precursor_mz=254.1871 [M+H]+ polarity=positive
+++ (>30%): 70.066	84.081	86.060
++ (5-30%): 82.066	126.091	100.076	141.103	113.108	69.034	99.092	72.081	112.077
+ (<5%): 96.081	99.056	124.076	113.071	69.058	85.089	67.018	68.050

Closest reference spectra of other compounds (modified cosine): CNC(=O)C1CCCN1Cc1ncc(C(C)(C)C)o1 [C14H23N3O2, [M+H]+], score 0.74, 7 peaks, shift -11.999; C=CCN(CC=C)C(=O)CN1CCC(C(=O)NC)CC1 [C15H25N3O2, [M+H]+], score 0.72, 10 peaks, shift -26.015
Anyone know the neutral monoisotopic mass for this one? 253.1790
Formulas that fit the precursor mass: C10H24FN3O3 (-1.4 ppm), C13H23N3O2 (+3.1 ppm), C8H24ClN7 (+6.5 ppm)
Write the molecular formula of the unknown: C13H23N3O2
Which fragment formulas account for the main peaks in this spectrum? 141.103 C7H13N2O+; 126.091 C7H12NO+; 113.108 C6H13N2+; 100.076 C5H10NO+; 86.060 C4H8NO+; 84.081 C5H10N+; 82.066 C5H8N+; 70.066 C4H8N+
Structure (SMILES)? CN1CCN(C(=O)CC2(N)CCC2)C(C)(C)C1=O
Instrument: Bruker timsTOF Pro 2
CE: 60 eV
Collision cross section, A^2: 164.1
